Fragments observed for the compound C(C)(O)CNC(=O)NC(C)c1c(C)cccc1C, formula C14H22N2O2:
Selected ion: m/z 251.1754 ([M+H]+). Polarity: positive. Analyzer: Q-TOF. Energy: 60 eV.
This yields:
77.0391: 0.39 "C6H5+", 79.0546: 0.27, 91.0547: 1.00 "C7H7+", 103.0546: 0.23 "C8H7+", 105.0704: 0.79 "C8H9+", 115.0548: 0.76 "C9H7+", 117.0703: 0.76 "C9H9+", 131.0858: 0.34 "C10H11+"
CCS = 156.7
